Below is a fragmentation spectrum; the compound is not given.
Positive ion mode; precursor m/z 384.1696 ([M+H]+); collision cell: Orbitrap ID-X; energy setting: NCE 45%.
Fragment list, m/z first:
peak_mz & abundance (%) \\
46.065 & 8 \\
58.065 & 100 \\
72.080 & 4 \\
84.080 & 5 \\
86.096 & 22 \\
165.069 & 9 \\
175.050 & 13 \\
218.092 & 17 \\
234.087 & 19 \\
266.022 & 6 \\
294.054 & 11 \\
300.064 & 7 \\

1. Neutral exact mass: 383.1627
2. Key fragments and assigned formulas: 294.054 C12H12N3O4S+, 165.069 C5H13N2O2S+, 86.096 C5H12N+, 58.065 C3H8N+, 46.065 C2H8N+
3. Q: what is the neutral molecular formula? C16H25N5O4S
4. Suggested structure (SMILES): Cc1oc(-c2[nH]ncc2C(=O)N(C)C)cc1S(=O)(=O)NCCCN(C)C
5. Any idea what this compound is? 5-(4-{[3-(DIMETHYLAMINO)PROPYL]SULFAMOYL}-5-METHYLFURAN-2-YL)-N,N-DIMETHYL-1H-PYRAZOLE-4-CARBOXAMIDE
